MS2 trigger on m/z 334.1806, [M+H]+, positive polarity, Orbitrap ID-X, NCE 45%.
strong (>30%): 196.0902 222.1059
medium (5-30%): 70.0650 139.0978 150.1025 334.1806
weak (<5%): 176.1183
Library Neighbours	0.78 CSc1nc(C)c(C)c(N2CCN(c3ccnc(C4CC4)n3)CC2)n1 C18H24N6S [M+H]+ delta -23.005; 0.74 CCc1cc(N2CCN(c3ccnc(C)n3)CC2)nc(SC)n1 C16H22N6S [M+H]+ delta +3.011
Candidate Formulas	C15H23N7S (-0.7 ppm), C13H25FN5O2P (+1.0 ppm), C11H26ClF2N5O2 (-3.0 ppm); 16 CHNOPSFCl formulas within 5 ppm
Formula	C15H23N7S
Rdbe	8
Smiles	CCc1cc(N2CCN(CCn3nccn3)CC2)nc(SC)n1
Name	4-ethyl-2-(methylsulfanyl)-6-{4-[2-(2H-1,2,3-triazol-2-yl)ethyl]piperazin-1-yl}pyrimidine
